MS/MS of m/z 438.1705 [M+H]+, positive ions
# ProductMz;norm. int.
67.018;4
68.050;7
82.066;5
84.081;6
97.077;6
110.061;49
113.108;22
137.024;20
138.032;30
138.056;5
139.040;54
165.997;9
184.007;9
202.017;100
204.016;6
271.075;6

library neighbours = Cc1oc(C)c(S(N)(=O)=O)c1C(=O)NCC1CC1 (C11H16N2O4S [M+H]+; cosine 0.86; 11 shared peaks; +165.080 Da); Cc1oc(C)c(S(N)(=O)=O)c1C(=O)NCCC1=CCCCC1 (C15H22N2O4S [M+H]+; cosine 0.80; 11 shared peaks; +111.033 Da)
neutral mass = 437.1621
formula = C20H27N3O6S
fragments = 271.075 C11H15N2O4S+, 202.017 C7H8NO4S+, 184.007 C7H6NO3S+, 165.997 C7H4NO2S+, 113.108 C6H13N2+, 110.061 C6H8NO+, 84.081 C5H10N+, 68.050 C4H6N+
rdbe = 9
smiles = COc1cccc(OCCN2CCN(C(=O)c3c(C)oc(C)c3S(N)(=O)=O)CC2)c1
instrument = Bruker timsTOF Pro 2
collision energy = 60 eV
ccs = 198.0
